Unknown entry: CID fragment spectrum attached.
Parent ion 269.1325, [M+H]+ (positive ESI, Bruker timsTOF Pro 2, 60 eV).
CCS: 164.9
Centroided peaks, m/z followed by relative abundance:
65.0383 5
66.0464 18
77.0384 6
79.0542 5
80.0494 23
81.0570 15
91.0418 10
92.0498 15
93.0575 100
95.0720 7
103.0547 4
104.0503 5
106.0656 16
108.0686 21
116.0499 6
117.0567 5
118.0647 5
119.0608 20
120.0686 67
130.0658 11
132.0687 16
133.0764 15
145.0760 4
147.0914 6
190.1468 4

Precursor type [M+H]+; M(neutral) = 269.1325 - 1.0073 = 268.1252 Da.
18 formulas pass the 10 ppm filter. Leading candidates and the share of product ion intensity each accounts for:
C11H14F2N6 +1.6 ppm, 98%
C10H21FN2O3S -1.7 ppm, 55%
C13H20N2O2S +2.5 ppm, 99%
C8H15F3N6O -2.7 ppm, 93%
C10H18F2N2O4 +6.6 ppm, 55%
Unlike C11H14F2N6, C13H20N2O2S can explain m/z 190.1468, namely as C12H18N2+.
The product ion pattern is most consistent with C13H20N2O2S (mass error +2.5 ppm, RDBE 5).
Fragments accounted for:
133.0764 C8H9N2+, loss of C5H12O2S
132.0687 C8H8N2+, loss of C5H13O2S
120.0686 C7H8N2+, loss of C6H13O2S
119.0608 C7H7N2+, loss of C6H14O2S
108.0686 C6H8N2+, loss of C7H13O2S
106.0656 C7H8N+, loss of C6H13NO2S
93.0575 C6H7N+, loss of C7H14NO2S
81.0570 C5H7N+, loss of C8H14NO2S
66.0464 C5H6+, loss of C8H15N2O2S
The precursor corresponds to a C13H20N2O2S species with structure CS(=O)(=O)Nc1cccc(N2CCCCCC2)c1.
